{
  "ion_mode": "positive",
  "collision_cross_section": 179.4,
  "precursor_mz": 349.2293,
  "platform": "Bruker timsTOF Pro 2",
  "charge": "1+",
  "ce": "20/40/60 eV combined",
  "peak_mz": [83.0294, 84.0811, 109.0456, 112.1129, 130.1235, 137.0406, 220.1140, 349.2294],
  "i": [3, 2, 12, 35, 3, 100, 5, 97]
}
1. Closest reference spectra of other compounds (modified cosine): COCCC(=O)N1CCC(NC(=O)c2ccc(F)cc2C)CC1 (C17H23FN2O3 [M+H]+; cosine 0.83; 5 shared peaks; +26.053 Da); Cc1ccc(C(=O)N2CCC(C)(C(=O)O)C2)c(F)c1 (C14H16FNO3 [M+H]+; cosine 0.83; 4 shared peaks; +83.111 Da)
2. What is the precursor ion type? [M+H]+
3. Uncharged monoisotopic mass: 348.2213
4. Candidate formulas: C13H29FN8S (+0.1 ppm), C20H29FN2O2 (+2.1 ppm), C20H32N2OS (-4.3 ppm), C23H28N2O (+5.3 ppm), C25H29F (-9.5 ppm); 23 CHNOPSFCl formulas within 10 ppm
5. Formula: C20H29FN2O2
6. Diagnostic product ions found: 109.0456 = fluorobenzyl
7. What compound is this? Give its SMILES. Cc1ccc(C(=O)N2CCC(OCCN3CCCCC3)CC2)c(F)c1
